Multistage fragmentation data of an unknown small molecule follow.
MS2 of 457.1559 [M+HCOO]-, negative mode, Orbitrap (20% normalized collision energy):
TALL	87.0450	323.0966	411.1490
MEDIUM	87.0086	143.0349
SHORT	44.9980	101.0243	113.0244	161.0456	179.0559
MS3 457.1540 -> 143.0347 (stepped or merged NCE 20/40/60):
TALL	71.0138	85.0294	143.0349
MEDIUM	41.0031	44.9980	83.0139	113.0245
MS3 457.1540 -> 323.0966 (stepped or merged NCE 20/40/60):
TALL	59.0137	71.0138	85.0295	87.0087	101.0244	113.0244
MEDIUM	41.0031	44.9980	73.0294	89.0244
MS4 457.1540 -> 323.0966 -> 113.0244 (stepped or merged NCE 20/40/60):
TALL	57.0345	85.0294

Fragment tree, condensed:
C17H29O14- -(C11H22O10)-> C6H7O4-
C17H29O14- -(C5H10O4)-> C12H19O10- -(C7H14O7)-> C5H5O3-
{"formula": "C16H28O12", "class": "Organooxygen compounds / Carbohydrates and carbohydrate conjugates", "smiles": "CC(C)C(=O)OC1C(O)C(CO)OC(OC2OC(CO)C(O)C(O)C2O)C1O", "name": "alpha-D-Glucopyranoside, alpha-D-glucopyranosyl, 3-(2-methylpropanoate)"}
